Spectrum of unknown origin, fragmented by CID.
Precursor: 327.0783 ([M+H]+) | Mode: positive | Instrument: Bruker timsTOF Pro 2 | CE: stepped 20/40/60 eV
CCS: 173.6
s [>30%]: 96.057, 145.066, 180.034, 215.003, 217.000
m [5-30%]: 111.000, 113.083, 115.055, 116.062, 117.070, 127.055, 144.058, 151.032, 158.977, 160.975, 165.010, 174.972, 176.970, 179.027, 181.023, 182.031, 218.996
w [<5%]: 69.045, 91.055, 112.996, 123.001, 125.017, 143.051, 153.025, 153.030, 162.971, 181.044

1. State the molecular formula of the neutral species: C14H16Cl2N4O
2. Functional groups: secondary amine; benzene ring; aryl chloride
3. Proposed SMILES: Cn1ncc(CNC2CCCOc3c2ccc(Cl)c3Cl)n1
